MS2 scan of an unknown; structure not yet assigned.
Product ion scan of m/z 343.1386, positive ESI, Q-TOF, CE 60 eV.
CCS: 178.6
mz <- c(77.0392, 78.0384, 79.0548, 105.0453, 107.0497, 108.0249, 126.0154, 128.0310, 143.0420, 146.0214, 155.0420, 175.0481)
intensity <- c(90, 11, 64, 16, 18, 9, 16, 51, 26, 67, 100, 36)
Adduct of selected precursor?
[M+H]+
Exact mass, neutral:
342.1304
Report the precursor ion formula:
C15H18F3N4O2+
Looking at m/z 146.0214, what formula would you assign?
C6H3F3N+
Candidate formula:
C15H17F3N4O2
Note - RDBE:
8
Predicted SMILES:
Cc1noc(C2CC(O)C(CNc3cccc(C(F)(F)F)n3)C2)n1
